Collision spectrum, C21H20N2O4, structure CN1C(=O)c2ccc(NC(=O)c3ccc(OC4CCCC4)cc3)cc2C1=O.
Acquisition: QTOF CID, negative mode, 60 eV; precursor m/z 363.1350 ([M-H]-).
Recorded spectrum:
293.0564:100
278.0345:5
265.0614:13
264.0538:3
250.0407:12
222.0430:3
209.0478:2
208.0403:6
174.0432:5
173.0357:8
93.0348:3
92.0268:5
Ion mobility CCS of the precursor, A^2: 199.3
